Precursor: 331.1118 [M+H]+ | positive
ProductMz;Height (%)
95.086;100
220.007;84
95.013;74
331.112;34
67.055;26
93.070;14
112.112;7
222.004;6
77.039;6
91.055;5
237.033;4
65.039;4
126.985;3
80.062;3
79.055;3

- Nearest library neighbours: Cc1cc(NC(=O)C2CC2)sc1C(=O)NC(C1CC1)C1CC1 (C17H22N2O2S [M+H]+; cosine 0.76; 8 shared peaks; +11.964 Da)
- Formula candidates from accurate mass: C15H12F2N6O (+1.4 ppm), C17H18N2O3S (+2.2 ppm), C9H14F4N6O3 (-5.5 ppm), C11H18ClF3N4O2 (-7.6 ppm); 74 CHNOPSFCl formulas within 10 ppm
- what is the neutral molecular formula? C17H18N2O3S
- Structure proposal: O=C(Nc1ccc(C(=O)NC(C2CC2)C2CC2)s1)c1ccco1
- Which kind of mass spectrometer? Bruker timsTOF Pro 2
- Which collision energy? 20/40/60 eV combined
- Collision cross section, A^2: 180.2
